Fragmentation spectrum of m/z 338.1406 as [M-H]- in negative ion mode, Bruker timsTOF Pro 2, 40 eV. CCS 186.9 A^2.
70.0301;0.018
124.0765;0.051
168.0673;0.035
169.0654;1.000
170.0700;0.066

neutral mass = 339.1471
formula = C20H21NO4
smiles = O=C(O)C1CCN(C(=O)CCOc2ccccc2-c2ccccc2)C1
